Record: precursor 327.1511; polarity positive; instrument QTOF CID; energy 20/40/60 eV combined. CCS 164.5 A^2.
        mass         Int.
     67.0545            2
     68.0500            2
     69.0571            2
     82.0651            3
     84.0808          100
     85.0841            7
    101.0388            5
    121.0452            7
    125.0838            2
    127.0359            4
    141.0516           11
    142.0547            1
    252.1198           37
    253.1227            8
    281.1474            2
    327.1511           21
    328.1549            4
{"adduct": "[M+H]+", "formula": "C16H20F2N2O3", "smiles": "CC1(NCC(=O)O)CCN(C(=O)CCc2cc(F)ccc2F)C1"}
